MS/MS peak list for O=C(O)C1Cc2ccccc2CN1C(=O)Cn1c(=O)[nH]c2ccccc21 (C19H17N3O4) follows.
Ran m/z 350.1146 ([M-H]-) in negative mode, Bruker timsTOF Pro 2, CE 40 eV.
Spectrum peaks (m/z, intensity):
117.0453 8 C7H5N2-
133.0408 50 C7H5N2O-
145.0407 100 C8H5N2O-
173.0351 9 C9H5N2O2-
176.0718 62 C10H10NO2-
200.0709 5 C12H10NO2-
